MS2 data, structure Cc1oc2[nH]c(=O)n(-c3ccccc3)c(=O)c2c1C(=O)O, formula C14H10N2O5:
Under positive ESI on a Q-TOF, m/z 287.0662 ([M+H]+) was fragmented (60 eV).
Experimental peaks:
m/z	relative abundance %	annotation
77.0395	100	C6H5+
94.0288	39
80.0143	31
120.0455	17
128.0497	14
90.0339	12
115.0536	12
175.0164	11
92.0511	9
141.0572	7
75.0250	6	C6H3+
104.0508	6
102.0339	6
74.0175	5
107.0145	5
184.0416	5
105.0090	4
91.0294	4
170.0612	4
118.0648	4
CCS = 248.2
